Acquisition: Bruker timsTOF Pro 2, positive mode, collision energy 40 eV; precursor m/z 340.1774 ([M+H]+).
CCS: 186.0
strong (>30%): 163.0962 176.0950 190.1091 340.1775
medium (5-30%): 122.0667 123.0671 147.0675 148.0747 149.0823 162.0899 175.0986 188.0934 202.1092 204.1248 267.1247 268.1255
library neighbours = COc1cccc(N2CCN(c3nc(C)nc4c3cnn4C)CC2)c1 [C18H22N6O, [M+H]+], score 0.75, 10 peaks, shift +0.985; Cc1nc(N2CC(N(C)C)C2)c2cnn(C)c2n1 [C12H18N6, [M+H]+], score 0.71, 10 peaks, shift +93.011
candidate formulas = C18H21N5O2 (+1.8 ppm), C14H27ClFN3O3 (-7.0 ppm), C15H31ClNO3P (-8.5 ppm); 33 CHNOPSFCl formulas within 10 ppm
formula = C18H21N5O2
smiles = COc1cccc(C2CN(c3nc(C)nc4c3cnn4C)CCO2)c1
name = 4-{1,6-dimethyl-1H-pyrazolo[3,4-d]pyrimidin-4-yl}-2-(3-methoxyphenyl)morpholine
